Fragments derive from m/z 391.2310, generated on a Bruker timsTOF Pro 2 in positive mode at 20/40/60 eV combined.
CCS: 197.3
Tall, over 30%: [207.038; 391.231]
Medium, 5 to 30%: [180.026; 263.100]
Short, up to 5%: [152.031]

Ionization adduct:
[M+H]+
Which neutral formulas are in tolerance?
C21H28F2N4O (+1.6 ppm), C13H32F2N6O3S (+3.2 ppm), C16H34F3N2O3P (-5.6 ppm), C15H33ClF2N4O3 (+7.2 ppm); 52 CHNOPSFCl formulas within 10 ppm
State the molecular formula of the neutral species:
C21H28F2N4O
Proposed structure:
CC(N)C1CCCN(C(=O)c2cn(C(C)(C)C)nc2-c2ccc(F)cc2F)C1
